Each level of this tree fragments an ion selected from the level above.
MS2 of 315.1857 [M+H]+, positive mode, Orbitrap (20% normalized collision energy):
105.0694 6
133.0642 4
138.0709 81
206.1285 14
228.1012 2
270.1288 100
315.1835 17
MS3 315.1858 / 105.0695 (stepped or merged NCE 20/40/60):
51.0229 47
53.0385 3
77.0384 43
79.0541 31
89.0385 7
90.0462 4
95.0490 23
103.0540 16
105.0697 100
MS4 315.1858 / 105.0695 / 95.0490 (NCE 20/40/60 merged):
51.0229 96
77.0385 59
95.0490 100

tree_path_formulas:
C19H24FN2O+, minus C11H15FN2O gives C8H9+
Formula: C19H23FN2O. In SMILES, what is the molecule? CN(C)C(CNC(=O)CCc1ccccc1)c1ccc(F)cc1.
